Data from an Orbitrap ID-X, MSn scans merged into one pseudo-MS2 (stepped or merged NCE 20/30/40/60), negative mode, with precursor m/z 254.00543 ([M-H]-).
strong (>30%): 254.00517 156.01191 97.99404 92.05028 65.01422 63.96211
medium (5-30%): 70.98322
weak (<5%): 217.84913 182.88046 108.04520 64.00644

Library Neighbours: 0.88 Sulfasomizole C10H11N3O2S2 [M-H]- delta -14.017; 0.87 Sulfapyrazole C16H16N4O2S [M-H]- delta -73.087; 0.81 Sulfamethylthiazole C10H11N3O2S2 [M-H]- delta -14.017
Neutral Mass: 255.0136
Formula: C9H9N3O2S2
Fragments: 156.01191 C6H6NO2S-, 97.99404 C3H2N2S-, 92.05028 C6H6N-, 63.96211 O2S-
Rdbe: 7
Class: Benzenesulfonamides
Smiles: Nc1ccc(S(=O)(=O)Nc2nccs2)cc1
Name: sulfathiazole
